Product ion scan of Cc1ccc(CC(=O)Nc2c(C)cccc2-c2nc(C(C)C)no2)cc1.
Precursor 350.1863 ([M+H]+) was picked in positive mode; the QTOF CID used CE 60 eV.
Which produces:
peak_mz: 149.071, 134.060, 133.077, 132.045, 121.076, 106.066, 105.070, 103.055, 94.066, 79.055, 77.039
norm. int.: 2, 20, 7, 3, 9, 17, 100, 12, 4, 21, 20
annotation: -, C8H8NO+, C8H9N2+, C8H6NO+, -, C7H8N+, C8H9+, C8H7+, -, C6H7+, C6H5+
Ion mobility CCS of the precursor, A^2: 183.5
